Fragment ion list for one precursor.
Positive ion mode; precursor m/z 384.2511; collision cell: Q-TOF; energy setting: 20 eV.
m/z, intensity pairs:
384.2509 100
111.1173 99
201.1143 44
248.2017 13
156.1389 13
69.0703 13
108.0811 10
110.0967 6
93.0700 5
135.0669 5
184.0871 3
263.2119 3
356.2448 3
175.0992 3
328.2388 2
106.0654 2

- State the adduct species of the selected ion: [M+H]+
- Formula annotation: C20H29N7O
- Proposed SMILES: n1nnn2nc(NC3CC4(CC(NC(=O)C5(C)CCCCCC5)C4)C3)ccc12
